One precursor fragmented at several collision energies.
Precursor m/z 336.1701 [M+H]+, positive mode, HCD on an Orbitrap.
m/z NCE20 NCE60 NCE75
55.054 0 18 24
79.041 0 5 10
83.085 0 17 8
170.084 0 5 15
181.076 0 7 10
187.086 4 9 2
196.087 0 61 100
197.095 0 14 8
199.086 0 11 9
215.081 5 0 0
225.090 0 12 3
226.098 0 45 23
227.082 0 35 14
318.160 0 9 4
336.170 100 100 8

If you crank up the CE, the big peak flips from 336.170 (C20H22N3O2+) to 196.087 (C12H10N3+).
Question: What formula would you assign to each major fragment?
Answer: 226.098 C13H12N3O+; 197.095 C12H11N3+; 196.087 C12H10N3+; 83.085 C6H11+; 55.054 C4H7+
Question: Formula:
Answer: C20H21N3O2
Question: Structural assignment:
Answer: Cc1c(NC(=O)C2CCCCC2)cccc1-c1nc2ncccc2o1
